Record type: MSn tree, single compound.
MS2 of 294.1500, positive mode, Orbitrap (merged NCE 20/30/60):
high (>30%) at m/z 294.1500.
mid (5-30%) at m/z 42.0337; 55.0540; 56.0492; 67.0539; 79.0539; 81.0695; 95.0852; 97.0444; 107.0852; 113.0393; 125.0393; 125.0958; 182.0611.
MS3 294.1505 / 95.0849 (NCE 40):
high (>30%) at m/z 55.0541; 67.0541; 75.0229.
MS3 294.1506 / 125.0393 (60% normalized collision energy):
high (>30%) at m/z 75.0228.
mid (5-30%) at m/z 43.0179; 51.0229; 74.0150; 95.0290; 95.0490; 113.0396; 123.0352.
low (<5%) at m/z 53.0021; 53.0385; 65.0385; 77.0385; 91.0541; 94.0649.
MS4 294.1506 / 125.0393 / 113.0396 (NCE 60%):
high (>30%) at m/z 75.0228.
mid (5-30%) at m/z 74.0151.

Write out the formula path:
C16H21FNO3+, minus C9H10FNO3 gives C7H11+
C16H21FNO3+, minus C9H15NO2 gives C7H6FO+, minus C gives C6H6FO+
Determine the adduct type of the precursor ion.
[M+H]+
Give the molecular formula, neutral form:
C16H20FNO3
Predicted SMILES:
c1ccc(F)cc1OCC(=O)N1CC(C2CCOCC2)C1
